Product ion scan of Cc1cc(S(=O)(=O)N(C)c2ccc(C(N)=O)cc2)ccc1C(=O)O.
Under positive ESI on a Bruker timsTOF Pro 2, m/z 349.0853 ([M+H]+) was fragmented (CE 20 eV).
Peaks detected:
150.079 <2> [C8H10N2O+] 267.114 <100> 331.075 <63> [C16H15N2O4S+] 332.060 <12> [C16H14NO5S+] 349.086 <6> [C16H17N2O5S+]
Collision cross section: 175.7
